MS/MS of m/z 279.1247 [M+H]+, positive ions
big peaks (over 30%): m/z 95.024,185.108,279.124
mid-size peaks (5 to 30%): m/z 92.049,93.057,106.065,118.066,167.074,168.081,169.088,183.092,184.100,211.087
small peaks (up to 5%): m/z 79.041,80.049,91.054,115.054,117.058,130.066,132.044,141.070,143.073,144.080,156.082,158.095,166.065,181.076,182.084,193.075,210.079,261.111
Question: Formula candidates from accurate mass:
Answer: C16H14N4O (+2.4 ppm), C14H19N2O2P (-3.6 ppm), C13H20F2O2S (+8.0 ppm); 22 CHNOPSFCl formulas within 10 ppm
Question: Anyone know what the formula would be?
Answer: C16H14N4O
Question: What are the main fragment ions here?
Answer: 211.087 C13H11N2O+; 185.108 C12H13N2+; 184.100 C12H12N2+; 169.088 C12H11N+; 95.024 C4H3N2O+
Question: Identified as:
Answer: N-{4-[(pyridin-4-yl)methyl]phenyl}-1H-pyrazole-3-carboxamide
Question: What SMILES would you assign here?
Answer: O=C(Nc1ccc(Cc2ccncc2)cc1)c1cc[nH]n1
Question: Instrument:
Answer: Bruker timsTOF Pro 2
Question: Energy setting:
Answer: stepped 20/40/60 eV
Question: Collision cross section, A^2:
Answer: 176.8
